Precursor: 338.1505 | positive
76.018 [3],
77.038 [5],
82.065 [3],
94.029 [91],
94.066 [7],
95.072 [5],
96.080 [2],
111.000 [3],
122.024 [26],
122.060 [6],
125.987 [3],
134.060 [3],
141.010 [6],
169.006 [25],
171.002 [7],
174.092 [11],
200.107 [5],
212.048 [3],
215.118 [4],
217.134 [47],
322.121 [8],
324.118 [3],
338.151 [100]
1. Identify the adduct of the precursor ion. [M+H]+
2. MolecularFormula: C19H19N3O3
3. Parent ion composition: C19H20N3O3+
4. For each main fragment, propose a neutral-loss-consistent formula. 217.134 C13H17N2O+; 122.024 C6H4NO2+; 94.029 C5H4NO+
5. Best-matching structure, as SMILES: Cc1cccc2nc(C3CCN(C(=O)c4ccc(O)cn4)CC3)oc12
6. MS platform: Bruker timsTOF Pro 2
7. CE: stepped 20/40/60 eV
8. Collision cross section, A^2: 178.3
